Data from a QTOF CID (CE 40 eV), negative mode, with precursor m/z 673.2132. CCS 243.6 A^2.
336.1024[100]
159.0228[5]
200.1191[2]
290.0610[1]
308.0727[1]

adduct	[2M-H]-
formula	C15H19N3O4S
fragments	336.1024 C15H18N3O4S-, 159.0228 C5H7N2O2S-
rdbe	8
smiles	CCn1nccc1S(=O)(=O)N(C)c1cccc(CCC(=O)O)c1
